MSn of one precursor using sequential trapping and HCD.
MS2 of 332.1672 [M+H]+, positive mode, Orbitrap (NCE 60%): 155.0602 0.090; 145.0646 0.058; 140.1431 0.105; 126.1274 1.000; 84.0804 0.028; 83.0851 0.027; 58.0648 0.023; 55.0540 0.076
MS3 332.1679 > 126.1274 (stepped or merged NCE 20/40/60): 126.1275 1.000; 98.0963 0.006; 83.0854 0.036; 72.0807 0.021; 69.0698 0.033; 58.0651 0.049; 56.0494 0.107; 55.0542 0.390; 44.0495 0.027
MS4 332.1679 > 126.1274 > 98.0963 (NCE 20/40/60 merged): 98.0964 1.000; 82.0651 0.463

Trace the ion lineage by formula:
C19H26NO2S+ -(C11H10O2S)-> C8H16N+ -(C2H4)-> C6H12N+
- Best-fit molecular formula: C19H25NO2S
- SMILES: CC1CCCN(C(C)CS(=O)(=O)c2ccc3ccccc3c2)C1
